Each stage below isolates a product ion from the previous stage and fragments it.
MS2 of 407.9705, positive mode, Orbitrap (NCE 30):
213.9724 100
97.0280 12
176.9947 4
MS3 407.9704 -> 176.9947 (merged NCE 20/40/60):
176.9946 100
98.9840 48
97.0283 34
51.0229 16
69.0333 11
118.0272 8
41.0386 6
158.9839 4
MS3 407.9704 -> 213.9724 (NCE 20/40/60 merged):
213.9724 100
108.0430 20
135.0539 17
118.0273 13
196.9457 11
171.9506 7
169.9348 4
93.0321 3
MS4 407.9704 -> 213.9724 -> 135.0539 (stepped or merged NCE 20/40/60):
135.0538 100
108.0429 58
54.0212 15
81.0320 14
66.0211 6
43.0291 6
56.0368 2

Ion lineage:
C10H12BrN5O6P+ -(C5H6BrN5O)-> C5H6O5P+
C10H12BrN5O6P+ -(C5H7O6P)-> C5H5BrN5+ -(Br)-> C5H5N5+
Which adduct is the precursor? [M+H]+
What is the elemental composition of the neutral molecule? C10H11BrN5O6P
To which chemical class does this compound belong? Nucleosides, nucleotides, and analogues > Purine nucleotides > Cyclic purine nucleotides
Structure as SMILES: Nc1ncnc2c1nc(Br)n2C1OC2COP(=O)(O)OC2C1O
Chemical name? 8-Br-cAMP
